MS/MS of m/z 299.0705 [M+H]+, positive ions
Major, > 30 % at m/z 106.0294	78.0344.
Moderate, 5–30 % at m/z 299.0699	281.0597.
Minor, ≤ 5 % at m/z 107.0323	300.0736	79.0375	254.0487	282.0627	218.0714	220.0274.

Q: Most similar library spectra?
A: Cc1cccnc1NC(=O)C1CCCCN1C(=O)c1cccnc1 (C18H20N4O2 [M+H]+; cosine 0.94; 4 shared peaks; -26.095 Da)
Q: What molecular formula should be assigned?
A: C15H11ClN4O
Q: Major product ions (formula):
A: 281.0597 C15H10ClN4+, 106.0294 C6H4NO+, 78.0344 C5H4N+
Q: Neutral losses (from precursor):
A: H2O (water) to 281.0597
Q: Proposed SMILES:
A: O=C(Nc1cccc(Cl)c1-n1cccn1)c1cccnc1
Q: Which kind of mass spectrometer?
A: Bruker timsTOF Pro 2
Q: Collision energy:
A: stepped 20/40/60 eV
Q: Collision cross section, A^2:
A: 165.5
